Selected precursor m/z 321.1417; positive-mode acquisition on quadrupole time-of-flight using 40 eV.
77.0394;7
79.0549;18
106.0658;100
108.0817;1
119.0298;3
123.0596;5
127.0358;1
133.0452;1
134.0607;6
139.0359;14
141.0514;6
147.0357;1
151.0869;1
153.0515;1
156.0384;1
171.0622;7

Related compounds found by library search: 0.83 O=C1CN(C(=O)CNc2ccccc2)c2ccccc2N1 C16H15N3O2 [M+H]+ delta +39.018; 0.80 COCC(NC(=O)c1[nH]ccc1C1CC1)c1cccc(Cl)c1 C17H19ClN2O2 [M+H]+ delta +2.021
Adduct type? [M+H]+
Which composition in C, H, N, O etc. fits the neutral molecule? C17H18F2N2O2
SMILES: COCC(NC(=O)c1[nH]ccc1C1CC1)c1ccc(F)c(F)c1
